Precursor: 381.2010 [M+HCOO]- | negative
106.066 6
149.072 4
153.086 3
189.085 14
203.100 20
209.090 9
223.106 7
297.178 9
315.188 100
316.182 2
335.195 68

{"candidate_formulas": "C16H27F3N2O2 (+1.0 ppm), C14H24N8O2 (+1.7 ppm), C22H25FN2 (+7.8 ppm), C14H26F6N2 (+8.3 ppm), C12H23F3N8 (+9.0 ppm); 25 CHNOPSFCl formulas within 10 ppm", "formula": "C16H27F3N2O2", "smiles": "O=C(NCC1(O)CCCCCC1)C1CCN(CC(F)(F)F)CC1", "instrument": "Bruker timsTOF Pro 2", "collision_energy": "40 eV", "ccs": "205.1"}
